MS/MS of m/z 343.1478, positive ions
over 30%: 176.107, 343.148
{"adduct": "[M+H]+", "formula": "C19H22N2O2S", "fragments": "176.107 C11H14NO+", "smiles": "CSc1cccc(NC(=O)CN2CCc3ccc(O)cc3CC2)c1", "instrument": "Orbitrap ID-X", "collision_energy": "NCE 20%"}
